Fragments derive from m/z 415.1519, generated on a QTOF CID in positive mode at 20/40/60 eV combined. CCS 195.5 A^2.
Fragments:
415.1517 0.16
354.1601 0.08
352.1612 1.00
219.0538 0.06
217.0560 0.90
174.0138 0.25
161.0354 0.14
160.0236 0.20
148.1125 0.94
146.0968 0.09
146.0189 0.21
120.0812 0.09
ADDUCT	[M+H]+
PRECURSOR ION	C22H27N2O2S2+
FORMULA	C22H26N2O2S2
RDBE	11
GROUPS	amide; aniline nitrogen; benzene ring; thiophene
SMILES	CCN(CCNC(=O)c1sc2ccccc2c1CS(C)=O)c1ccccc1C
